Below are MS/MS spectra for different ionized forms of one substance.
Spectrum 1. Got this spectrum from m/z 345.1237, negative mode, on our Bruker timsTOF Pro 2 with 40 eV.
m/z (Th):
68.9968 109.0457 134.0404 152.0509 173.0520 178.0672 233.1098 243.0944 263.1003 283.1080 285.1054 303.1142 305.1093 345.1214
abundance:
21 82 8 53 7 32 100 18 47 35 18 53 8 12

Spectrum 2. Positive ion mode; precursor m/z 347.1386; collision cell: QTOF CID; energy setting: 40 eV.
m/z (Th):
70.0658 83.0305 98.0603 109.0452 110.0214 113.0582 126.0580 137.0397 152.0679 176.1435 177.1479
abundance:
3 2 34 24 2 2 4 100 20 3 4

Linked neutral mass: 346.1310 from 345.1237 as [M-H]-; 346.1313 from 347.1386 as [M+H]+
{"formula": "C16H18F4N2O2", "fragments": "from the [M-H]- precursor, 303.1142 C14H15F4N2O-, 263.1003 C14H13F2N2O-, 233.1098 C13H14FN2O-, 178.0672 C10H9FNO-, 109.0457 C7H6F-", "smiles": "C(F)(F)(F)C1CCC(NC(=O)c2cc(F)ccc2C)CN1C(C)=O"}
